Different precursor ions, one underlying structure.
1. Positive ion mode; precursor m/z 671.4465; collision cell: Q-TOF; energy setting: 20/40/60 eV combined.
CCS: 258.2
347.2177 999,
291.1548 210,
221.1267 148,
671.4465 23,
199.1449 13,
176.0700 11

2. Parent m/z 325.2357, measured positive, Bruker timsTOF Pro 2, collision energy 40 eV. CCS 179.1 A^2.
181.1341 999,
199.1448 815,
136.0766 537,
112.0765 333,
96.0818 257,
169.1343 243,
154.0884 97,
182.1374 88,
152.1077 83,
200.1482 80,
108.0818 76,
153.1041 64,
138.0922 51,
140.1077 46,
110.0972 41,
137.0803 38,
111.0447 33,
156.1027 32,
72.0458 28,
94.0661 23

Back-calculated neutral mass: 324.2286 from 671.4465 as [2M+Na]+, 324.2284 from 325.2357 as [M+H]+.
Question: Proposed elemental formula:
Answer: C15H28N6O2
Question: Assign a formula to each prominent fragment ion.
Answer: from the [M+H]+ precursor, 199.1448 C10H19N2O2+, 181.1341 C10H17N2O+, 136.0766 C8H10NO+, 112.0765 C6H10NO+, 96.0818 C6H10N+
Question: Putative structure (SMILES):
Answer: C1CCC(O)(CC(=O)N(C)C)CN1Cc1nnnn1C(C)(C)C
